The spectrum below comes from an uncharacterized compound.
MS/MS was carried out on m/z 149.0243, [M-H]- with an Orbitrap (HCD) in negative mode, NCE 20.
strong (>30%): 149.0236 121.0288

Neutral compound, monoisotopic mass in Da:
150.0317
What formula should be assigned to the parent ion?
C8H5O3-
Give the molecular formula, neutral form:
C8H6O3
Count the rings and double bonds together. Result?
6
Compound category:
Benzenoids / Benzene and substituted derivatives
Groups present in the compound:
carboxylic acid, ketone, benzene ring
Compound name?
Benzoylformic acid
What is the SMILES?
O=C(O)C(=O)c1ccccc1
